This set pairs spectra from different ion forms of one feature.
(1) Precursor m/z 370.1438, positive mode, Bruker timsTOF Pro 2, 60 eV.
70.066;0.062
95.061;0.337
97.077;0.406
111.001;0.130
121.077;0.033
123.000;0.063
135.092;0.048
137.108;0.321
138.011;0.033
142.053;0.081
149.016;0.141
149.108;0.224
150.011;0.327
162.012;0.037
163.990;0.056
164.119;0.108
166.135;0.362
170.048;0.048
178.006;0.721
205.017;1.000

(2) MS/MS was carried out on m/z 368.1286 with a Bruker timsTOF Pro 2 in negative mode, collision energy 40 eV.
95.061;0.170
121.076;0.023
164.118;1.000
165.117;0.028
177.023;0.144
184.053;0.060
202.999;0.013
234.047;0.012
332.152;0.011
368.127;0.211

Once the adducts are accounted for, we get 369.1365 from 370.1438 as [M+H]+; 369.1359 from 368.1286 as [M-H]-.
formula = C19H20ClN5O
fragments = from the [M-H]- precursor, 177.023 C9H6ClN2-, 164.118 C9H14N3-, 95.061 C5H7N2-
smiles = O=C(c1c[nH]nc1-c1cccc(Cl)c1)N1CCCC(c2cc(C)n[nH]2)C1
